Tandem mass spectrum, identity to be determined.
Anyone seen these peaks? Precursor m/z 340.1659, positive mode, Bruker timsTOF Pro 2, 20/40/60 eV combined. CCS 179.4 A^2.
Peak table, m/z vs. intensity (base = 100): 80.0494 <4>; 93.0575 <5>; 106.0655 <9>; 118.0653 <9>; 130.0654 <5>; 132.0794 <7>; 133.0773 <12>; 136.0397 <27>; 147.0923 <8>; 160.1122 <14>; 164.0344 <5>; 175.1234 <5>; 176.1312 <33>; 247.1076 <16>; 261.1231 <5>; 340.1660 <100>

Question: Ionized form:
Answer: [M+H]+
Question: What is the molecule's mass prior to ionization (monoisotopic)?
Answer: 339.1583
Question: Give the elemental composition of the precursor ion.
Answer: C19H22N3O3+
Question: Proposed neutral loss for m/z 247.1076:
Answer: C6H7N
Question: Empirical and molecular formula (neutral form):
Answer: C19H21N3O3
Question: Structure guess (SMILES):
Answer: C(=O)(OC)c1cccc(C(=O)N2CCCCCC2c2ccncc2)n1
